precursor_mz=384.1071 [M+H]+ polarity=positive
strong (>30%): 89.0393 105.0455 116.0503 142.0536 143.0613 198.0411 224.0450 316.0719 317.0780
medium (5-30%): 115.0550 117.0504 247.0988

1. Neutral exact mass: 383.0994
2. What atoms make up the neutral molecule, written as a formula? C19H12F3N5O
3. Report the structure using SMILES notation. FC(F)(F)c1cc(Oc2ccc(-n3cccn3)cc2)nc(-c2cccnc2)n1
4. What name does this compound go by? 4-[4-(1H-pyrazol-1-yl)phenoxy]-2-(pyridin-3-yl)-6-(trifluoromethyl)pyrimidine
5. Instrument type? Bruker timsTOF Pro 2
6. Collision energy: 60 eV
7. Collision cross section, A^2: 180.7
